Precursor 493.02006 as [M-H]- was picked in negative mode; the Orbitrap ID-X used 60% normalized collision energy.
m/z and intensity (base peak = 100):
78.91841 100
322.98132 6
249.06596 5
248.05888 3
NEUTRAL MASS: 494.0277
FORMULA: C24H16BrFN2O4
FRAGMENTS: 249.06596 C15H9N2O2-; 78.91841 Br-
SMILES: O=C(O)Cc1ccc2oc(-c3ccc(NC(=O)C=Cc4ccc(Br)cc4)c(F)c3)nc2c1
